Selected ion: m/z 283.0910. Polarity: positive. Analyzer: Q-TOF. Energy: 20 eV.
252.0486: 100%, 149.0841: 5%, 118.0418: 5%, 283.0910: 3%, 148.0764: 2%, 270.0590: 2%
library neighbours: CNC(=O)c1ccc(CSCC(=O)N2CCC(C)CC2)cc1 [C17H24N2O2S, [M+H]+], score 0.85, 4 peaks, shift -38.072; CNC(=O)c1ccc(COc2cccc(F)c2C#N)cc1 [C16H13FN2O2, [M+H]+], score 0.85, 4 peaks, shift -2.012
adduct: [M+H]+
formula: C16H14N2OS
precursor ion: C16H15N2OS+
rdbe: 11
smiles: CNC(=O)c1cccc(CSc2cccc(C#N)c2)c1
name: 3-{[(3-cyanophenyl)sulfanyl]methyl}-N-methylbenzamide
